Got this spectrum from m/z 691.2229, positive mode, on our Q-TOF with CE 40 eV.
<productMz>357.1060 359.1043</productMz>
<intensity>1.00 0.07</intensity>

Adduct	[2M+Na]+
Neutral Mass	334.1163
Formula	C14H20F2N2O3S
